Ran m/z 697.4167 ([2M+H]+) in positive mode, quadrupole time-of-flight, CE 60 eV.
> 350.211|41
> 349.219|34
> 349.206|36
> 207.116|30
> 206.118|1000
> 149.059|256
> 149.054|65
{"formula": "C19H28N2O4", "groups": "ester, amide, alcohol, methoxy, secondary amine, benzene ring", "smiles": "COC(=O)c1ccc(CNC(C)(C)C(=O)NC2CCC(O)CC2)cc1"}
